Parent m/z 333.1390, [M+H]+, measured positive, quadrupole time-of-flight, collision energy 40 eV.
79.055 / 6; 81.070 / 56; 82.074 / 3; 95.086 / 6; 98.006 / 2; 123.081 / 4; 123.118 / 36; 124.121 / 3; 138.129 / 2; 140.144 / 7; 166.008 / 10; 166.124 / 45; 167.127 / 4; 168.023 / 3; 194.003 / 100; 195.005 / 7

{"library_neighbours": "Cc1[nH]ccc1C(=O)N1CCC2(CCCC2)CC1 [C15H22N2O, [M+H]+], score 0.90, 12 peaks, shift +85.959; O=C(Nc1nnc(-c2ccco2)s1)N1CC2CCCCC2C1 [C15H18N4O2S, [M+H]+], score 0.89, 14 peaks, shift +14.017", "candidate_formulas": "C17H26Cl2O2 (+2.2 ppm), C16H20N4O2S (+3.1 ppm), C13H16N8O3 (-8.5 ppm), C15H19F3N2O3 (-9.2 ppm); 64 CHNOPSFCl formulas within 10 ppm", "formula": "C16H20N4O2S", "precursor_ion": "C16H21N4O2S+", "smiles": "CC1CC2CCCCC2N1C(=O)Nc1nnc(-c2ccco2)s1"}
